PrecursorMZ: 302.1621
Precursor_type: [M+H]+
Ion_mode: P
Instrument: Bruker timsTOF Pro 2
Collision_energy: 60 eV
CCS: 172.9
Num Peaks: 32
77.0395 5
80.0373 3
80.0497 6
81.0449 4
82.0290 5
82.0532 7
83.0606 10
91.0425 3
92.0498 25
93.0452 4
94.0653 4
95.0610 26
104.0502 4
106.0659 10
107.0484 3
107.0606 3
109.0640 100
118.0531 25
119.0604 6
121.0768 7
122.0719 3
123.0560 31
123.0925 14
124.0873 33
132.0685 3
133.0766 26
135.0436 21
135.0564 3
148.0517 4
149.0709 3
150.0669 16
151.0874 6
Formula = C15H19N5O2
Groups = amide, pyridine, pyrazole
Smiles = CNc1ccc(NC(=O)c2cn(C)nc2C2CCOC2)cn1
